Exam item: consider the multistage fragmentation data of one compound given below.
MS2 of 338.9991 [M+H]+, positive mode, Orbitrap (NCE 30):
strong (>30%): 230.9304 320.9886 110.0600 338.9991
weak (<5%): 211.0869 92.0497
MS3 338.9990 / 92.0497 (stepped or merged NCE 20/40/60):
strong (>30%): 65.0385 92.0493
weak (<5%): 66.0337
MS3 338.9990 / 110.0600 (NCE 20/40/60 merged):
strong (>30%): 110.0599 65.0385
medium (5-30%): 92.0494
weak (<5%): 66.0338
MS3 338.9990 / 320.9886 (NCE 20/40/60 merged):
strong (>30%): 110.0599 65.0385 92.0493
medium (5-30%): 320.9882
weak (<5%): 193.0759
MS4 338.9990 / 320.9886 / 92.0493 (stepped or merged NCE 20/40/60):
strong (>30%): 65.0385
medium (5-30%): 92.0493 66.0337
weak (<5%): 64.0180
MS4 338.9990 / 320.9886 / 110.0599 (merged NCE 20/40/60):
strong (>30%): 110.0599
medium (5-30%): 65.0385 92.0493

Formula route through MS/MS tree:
C13H12IN2O+, minus C7H6INO gives C6H6N+
C13H12IN2O+, minus H2O gives C13H10IN2+, minus C7H4IN gives C6H6N+
Candidate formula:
C13H11IN2O
Connectivity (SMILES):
Cc1cccnc1NC(=O)c1ccccc1I
